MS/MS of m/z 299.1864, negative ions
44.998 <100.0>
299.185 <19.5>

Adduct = [M+HCOO]-
Neutral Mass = 254.1882
Formula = C15H26O3
Precursor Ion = C16H27O5-
Rdbe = 3
Instrument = Orbitrap ID-X
Collision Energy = NCE 15/20/60 merged
